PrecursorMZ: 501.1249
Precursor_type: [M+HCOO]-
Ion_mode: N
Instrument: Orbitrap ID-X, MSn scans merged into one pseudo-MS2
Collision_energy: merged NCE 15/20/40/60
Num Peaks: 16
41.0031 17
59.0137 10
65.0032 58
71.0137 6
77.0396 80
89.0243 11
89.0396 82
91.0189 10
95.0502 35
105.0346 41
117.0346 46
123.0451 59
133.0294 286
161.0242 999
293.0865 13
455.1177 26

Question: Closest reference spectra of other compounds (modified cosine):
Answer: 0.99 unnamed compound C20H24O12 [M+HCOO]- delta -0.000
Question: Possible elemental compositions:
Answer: C20H24O12 (-0.2 ppm), C16H22FN8O3PS (+2.1 ppm), C17H24F4N4O2S2 (-2.2 ppm); 165 CHNOPSFCl formulas within 5 ppm
Question: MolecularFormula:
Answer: C20H24O12
Question: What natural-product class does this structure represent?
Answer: Shikimates and Phenylpropanoids; Coumarins; Simple coumarins
Question: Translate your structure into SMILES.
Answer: O=c1ccc2ccc(OC3OC(COC4OCC(O)(CO)C4O)C(O)C(O)C3O)cc2o1
Question: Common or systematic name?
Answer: apiosylskimmin
